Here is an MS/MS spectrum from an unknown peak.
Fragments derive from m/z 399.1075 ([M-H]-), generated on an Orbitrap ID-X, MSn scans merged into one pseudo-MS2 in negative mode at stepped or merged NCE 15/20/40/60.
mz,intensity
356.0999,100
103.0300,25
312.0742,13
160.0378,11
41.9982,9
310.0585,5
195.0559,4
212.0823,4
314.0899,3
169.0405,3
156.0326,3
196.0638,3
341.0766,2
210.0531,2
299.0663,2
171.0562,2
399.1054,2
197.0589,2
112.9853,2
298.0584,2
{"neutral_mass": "400.1147", "formula": "C20H15F3N4O2", "groups": "ketone, nitrile, urea, benzene ring, pyridine, trifluoromethyl", "smiles": "CC(=O)C1=C(C)N(c2cccc(C(F)(F)F)c2)C(=O)NC1c1ccc(C#N)nc1"}
